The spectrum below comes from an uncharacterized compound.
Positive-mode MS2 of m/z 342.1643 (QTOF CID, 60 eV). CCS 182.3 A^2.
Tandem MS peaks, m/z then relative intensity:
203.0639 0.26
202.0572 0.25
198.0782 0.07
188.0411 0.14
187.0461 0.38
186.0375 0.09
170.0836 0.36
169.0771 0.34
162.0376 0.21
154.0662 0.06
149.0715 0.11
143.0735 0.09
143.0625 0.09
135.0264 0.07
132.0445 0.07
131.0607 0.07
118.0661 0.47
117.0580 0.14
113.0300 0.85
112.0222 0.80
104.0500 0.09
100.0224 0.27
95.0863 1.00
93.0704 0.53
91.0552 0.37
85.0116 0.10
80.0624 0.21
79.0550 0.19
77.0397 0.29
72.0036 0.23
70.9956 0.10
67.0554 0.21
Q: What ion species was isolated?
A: [M+H]+
Q: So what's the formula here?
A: C19H23N3OS
Q: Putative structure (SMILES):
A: Cc1csc(CNc2cccc(C(=O)NC(C3CC3)C3CC3)c2)n1
